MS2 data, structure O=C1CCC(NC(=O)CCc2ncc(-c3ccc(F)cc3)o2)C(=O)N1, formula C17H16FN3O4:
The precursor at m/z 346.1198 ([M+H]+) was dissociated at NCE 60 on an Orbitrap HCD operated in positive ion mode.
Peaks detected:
Ion m/z    I [%]
---------------------
121.0446   100
135.0603   6
176.0508   44
190.0665   3
